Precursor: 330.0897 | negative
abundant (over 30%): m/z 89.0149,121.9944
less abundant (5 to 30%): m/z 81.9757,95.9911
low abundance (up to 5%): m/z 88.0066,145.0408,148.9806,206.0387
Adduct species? [M-H]-. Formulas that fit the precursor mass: C14H16F3N3OS (+1.1 ppm), C15H17F3NO2P (+6.3 ppm), C10H19ClFN3O6 (+7.1 ppm); 71 CHNOPSFCl formulas within 10 ppm. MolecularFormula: C14H16F3N3OS. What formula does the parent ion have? C14H15F3N3OS-. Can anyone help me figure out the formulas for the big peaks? 121.9944 C5H2N2S-, 95.9911 C4H2NS-. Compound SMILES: N#Cc1ccsc1NC(=O)CCN1CCCC(C(F)(F)F)C1. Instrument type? Bruker timsTOF Pro 2. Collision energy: 60 eV. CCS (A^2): 173.7.
